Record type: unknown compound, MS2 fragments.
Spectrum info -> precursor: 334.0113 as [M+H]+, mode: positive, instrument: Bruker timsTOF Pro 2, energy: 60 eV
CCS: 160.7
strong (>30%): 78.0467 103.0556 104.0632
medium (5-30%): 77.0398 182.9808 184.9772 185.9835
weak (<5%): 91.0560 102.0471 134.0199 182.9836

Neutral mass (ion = [M+H]+): 334.0113 - 1.0073 = 333.0040 Da.
Allowing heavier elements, C12H16BrNO3S fits at +1.8 ppm (RDBE 5).
Working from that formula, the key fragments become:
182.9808 C8H8Br+, loss of C4H9NO3S
104.0632 C8H8+, loss of C4H9BrNO3S
103.0556 C8H7+, loss of C4H10BrNO3S
102.0471 C8H6+, loss of C4H11BrNO3S
77.0398 C6H5+, loss of C6H12BrNO3S; phenyl
The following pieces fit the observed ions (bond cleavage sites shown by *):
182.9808 *c1c(C)cc(Br)cc1C
104.0632 *c1cc(C)c(*)c(C)c1
103.0556 *c1cc(C)c(*)c(C)c1
102.0471 *c1cc(C)c(*)c(C)c1
What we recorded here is (3R)-1-(4-bromo-2,6-dimethylbenzenesulfonyl)pyrrolidin-3-ol, with formula C12H16BrNO3S and SMILES Cc1cc(Br)cc(C)c1S(=O)(=O)N1CCC(O)C1.
